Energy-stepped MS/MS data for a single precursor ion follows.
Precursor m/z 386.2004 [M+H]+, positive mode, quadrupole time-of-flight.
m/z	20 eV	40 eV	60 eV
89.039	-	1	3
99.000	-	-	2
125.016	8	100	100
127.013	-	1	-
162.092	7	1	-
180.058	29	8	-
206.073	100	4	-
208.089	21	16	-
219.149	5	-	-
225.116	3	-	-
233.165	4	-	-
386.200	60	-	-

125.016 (C7H6Cl+) becomes the base peak at high energy, while 206.073 (C12H13ClN+) holds that role at low energy.
Q: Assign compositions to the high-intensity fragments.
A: 208.089 C12H15ClN+; 206.073 C12H13ClN+; 180.058 C10H11ClN+; 125.016 C7H6Cl+
Q: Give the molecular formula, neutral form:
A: C22H28ClN3O
Q: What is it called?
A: 1-[(4-chlorophenyl)methyl]-N-[(2R,3S)-2-(pyridin-4-yl)oxan-3-yl]piperidin-4-amine
Q: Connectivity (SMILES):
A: Clc1ccc(CN2CCC(NC3CCCOC3c3ccncc3)CC2)cc1
